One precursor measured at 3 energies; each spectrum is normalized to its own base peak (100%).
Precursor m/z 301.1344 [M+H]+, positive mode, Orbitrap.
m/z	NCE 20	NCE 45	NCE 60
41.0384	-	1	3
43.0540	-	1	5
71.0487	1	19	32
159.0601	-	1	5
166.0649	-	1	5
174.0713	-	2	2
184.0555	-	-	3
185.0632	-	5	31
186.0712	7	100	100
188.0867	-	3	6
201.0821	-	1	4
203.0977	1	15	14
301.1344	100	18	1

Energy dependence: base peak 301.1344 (C17H18FN2O2+) at low CE -> 186.0712 (C12H9FN+) at high CE.
FRAGMENTS: 203.0977 C12H12FN2+; 186.0712 C12H9FN+; 185.0632 C12H8FN+; 71.0487 C4H7O+
FORMULA: C17H17FN2O2
SMILES: O=C(NCc1cccnc1-c1ccc(F)cc1)C1CCCO1
NAME: N-{[2-(4-FLUOROPHENYL)PYRIDIN-3-YL]METHYL}OXOLANE-2-CARBOXAMIDE
